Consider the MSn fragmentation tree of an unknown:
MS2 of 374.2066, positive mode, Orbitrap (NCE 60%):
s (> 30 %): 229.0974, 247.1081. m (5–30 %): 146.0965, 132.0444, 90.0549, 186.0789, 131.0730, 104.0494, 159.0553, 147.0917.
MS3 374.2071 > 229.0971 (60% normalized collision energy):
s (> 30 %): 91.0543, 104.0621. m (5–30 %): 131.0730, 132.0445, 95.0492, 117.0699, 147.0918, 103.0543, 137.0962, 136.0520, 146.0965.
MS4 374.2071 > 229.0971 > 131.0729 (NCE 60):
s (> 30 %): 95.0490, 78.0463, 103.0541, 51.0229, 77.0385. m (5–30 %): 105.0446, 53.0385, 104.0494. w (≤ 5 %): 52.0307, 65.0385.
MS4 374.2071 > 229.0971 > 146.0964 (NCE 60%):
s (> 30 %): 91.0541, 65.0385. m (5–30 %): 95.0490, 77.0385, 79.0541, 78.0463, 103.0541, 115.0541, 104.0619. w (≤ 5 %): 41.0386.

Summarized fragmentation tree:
C20H28N3O4+ -(C7H15NO2)-> C13H13N2O2+
What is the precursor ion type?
[M+H]+
Empirical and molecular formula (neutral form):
C20H27N3O4
Putative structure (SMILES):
CCC(C)N(CC(=O)OC)C(=O)c1nn(-c2ccc(C(C)C)cc2)cc1O
